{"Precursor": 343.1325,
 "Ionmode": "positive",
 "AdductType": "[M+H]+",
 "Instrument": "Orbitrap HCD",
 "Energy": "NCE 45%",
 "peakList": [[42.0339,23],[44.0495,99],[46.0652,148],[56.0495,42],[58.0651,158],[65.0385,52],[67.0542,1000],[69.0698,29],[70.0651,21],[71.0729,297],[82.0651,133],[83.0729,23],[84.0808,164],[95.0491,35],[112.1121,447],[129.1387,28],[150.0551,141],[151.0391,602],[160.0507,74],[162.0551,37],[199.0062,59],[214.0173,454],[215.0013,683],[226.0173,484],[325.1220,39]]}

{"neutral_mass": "342.1249", "precursor_ion": "C15H23N2O5S+", "fragments": "226.0173 C9H8NO4S+; 215.0013 C8H7O5S+; 214.0173 C8H8NO4S+; 151.0391 C8H7O3+; 67.0542 C5H7+", "formula": "C15H22N2O5S", "rdbe": "6", "groups": "carboxylic acid; methoxy; tertiary amine; sulfonamide; benzene ring", "smiles": "COc1ccc(C(=O)O)c(S(=O)(=O)NCC2CC(N(C)C)C2)c1"}
